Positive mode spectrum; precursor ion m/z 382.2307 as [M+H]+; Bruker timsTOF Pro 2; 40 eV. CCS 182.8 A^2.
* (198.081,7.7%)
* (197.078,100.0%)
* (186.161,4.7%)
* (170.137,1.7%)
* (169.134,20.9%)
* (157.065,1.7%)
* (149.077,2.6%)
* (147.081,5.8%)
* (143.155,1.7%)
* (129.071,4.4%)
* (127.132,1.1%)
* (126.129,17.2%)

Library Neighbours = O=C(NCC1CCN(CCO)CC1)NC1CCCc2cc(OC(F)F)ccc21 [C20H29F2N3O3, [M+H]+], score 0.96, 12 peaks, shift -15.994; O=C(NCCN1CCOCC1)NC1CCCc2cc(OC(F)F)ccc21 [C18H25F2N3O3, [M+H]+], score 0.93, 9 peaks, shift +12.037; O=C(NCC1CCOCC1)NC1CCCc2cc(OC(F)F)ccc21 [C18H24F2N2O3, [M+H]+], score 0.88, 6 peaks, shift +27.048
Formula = C20H29F2N3O2
Fragments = 197.078 C11H11F2O+; 186.161 C9H20N3O+; 169.134 C9H17N2O+; 126.129 C8H16N+
Smiles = CN1CCC(CCNC(=O)NC2CCCc3cc(OC(F)F)ccc32)CC1
